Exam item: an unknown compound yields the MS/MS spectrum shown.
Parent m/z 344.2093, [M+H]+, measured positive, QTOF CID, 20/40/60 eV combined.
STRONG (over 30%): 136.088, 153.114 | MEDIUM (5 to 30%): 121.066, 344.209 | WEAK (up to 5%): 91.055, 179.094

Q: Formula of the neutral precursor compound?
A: C18H25N5O2
Q: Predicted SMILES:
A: COc1cccc(CC(C)NC(=O)NC2CCCn3nc(C)nc32)c1
